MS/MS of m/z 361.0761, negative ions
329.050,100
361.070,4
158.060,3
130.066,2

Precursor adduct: [M-H]-
Candidate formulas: C12H24Cl2N2O4S (0.0 ppm), C18H16ClFN2O3 (+0.1 ppm), C17H16FN2O4P (+0.6 ppm), C9H23N4O5PS2 (-3.8 ppm); 66 CHNOPSFCl formulas within 5 ppm
What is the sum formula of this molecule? C18H16ClFN2O3
Major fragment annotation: 329.050 C17H11ClFN2O2-, 158.060 C10H8NO-
Give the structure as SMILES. COC(=O)N1CCc2ccccc2C1C(=O)Nc1ccc(F)c(Cl)c1
Instrument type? Orbitrap ID-X
Energy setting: NCE 20
